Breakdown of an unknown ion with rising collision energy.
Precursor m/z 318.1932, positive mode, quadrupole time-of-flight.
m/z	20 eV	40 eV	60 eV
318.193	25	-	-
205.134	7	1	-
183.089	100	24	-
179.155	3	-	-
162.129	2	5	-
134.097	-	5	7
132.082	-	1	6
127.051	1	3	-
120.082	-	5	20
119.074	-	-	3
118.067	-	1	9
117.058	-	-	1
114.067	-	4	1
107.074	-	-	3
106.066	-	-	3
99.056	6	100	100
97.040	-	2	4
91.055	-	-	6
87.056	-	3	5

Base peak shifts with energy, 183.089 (C7H11N4O2+) first, then 99.056 (C4H7N2O+) at the top of the ramp.
1. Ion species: [M+H]+
2. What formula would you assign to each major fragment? 183.089 C7H11N4O2+, 120.082 C8H10N+, 99.056 C4H7N2O+
3. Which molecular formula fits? C16H23N5O2
4. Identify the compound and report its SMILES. CCN(CCNC(=O)NCc1nc(C)no1)c1ccccc1C
